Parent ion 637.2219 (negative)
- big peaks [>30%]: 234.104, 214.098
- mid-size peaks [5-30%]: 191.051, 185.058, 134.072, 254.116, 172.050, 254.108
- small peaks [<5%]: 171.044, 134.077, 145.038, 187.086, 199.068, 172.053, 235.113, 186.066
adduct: [2M-H]-
neutral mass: 319.1144
formula: C13H16F3N3O3
smiles: C(CC)n1cc(C(=O)N2CCC(C(=O)O)(C(F)(F)F)C2)cn1
name: 1-(1-propyl-1H-pyrazole-4-carbonyl)-3-(trifluoromethyl)pyrrolidine-3-carboxylic acid
instrument: Bruker timsTOF Pro 2
collision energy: 60 eV
ccs: 227.8
